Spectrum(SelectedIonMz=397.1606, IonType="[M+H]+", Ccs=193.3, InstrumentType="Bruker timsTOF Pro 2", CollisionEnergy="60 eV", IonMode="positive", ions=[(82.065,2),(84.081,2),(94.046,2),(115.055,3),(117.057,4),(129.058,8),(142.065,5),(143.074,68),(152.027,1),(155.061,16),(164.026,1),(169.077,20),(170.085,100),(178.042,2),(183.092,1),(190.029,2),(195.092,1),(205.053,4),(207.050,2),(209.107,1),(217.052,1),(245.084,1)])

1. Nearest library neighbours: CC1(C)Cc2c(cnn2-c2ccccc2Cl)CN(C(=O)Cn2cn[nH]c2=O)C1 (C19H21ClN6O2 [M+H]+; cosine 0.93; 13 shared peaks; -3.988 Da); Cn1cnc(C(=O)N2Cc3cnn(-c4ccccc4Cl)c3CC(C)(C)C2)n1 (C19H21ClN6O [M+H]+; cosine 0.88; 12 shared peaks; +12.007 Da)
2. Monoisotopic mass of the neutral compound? 396.1528
3. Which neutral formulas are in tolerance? C19H23ClF2N4O (+1.2 ppm), C22H21F5O (+5.2 ppm), C17H24F4N2O2S (+9.7 ppm); 132 CHNOPSFCl formulas within 10 ppm
4. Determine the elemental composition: C19H23ClF2N4O
5. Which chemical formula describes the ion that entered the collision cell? C19H24ClF2N4O+
6. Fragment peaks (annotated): 169.077 C8H10FN2O+; 155.061 C10H7N2+
7. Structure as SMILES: CC1(C)Cc2c(cnn2-c2ccccc2Cl)CN(CC(=O)NCC(F)F)C1
